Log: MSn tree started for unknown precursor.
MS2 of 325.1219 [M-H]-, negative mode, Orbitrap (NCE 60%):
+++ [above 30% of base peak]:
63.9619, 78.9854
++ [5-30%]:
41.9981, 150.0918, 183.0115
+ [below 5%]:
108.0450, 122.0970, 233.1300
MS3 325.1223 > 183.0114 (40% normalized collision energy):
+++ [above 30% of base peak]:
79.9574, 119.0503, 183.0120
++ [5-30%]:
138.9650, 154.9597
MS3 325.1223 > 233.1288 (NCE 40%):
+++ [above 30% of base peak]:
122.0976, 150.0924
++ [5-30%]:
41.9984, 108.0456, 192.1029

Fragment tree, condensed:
C15H21N2O4S- -(C2H4O2S)-> C13H17N2O2-
Write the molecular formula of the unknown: C15H22N2O4S. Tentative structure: CC(C)Cc1cc(C(=O)NC2(C)CCS(=O)(=O)C2)cc(=O)[nH]1.
